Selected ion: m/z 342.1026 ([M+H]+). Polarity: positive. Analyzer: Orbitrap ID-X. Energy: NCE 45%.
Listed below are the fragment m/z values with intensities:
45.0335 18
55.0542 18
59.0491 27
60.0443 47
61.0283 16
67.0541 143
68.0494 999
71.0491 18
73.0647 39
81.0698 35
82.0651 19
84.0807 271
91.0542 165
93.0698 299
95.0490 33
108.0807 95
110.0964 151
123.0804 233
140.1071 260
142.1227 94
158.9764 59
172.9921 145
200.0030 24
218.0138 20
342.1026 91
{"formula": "C17H21Cl2NO2", "precursor_ion": "C17H22Cl2NO2+", "fragments": "93.0698 C7H9+, 84.0807 C5H10N+, 68.0494 C4H6N+", "smiles": "COC1CC2CCC(C1)N2C(=O)CCc1ccc(Cl)c(Cl)c1"}
